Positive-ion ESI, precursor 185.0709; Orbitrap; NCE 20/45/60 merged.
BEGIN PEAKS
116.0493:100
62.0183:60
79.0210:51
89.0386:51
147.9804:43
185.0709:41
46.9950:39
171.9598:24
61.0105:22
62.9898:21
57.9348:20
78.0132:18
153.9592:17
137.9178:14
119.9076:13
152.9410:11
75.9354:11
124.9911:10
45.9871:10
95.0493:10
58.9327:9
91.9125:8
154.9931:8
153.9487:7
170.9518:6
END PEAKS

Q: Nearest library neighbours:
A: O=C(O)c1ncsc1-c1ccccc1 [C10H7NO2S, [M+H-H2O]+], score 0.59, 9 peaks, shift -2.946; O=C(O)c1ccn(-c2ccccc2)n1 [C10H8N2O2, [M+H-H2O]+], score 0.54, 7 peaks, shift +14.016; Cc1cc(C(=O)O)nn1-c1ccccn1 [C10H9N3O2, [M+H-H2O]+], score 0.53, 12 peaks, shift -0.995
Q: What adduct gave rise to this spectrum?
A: [M+H-H2O]+
Q: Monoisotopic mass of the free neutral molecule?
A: 202.0742
Q: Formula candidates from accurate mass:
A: C11H10N2O2 (-0.2 ppm), C6H11ClN6 (+4.0 ppm), C6H13F3N2S (-4.8 ppm); 4 CHNOPSFCl formulas within 5 ppm
Q: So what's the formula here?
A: C11H10N2O2
Q: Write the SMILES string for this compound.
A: Cn1nc(C(=O)O)cc1-c1ccccc1
